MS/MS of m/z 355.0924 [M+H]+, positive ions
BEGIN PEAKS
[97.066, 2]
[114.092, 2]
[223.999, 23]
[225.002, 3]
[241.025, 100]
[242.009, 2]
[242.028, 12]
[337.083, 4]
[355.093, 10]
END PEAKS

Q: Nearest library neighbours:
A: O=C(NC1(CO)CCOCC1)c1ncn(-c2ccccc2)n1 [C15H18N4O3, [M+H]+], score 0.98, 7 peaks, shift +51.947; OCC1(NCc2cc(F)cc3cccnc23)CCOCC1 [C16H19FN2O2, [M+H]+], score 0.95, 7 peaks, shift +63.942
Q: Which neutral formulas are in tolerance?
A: C16H16F2N2O3S (+0.4 ppm), C9H22ClF2N4O2PS (-1.8 ppm), C20H19O2PS (+2.2 ppm), C12H17F6O3P (+9.0 ppm); 125 CHNOPSFCl formulas within 10 ppm
Q: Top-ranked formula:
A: C16H16F2N2O3S
Q: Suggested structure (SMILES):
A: s1cc(C(=O)NC2(CO)CCOCC2)nc1-c1c(F)cccc1F
Q: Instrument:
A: Bruker timsTOF Pro 2
Q: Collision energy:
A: 20 eV
Q: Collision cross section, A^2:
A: 177.2
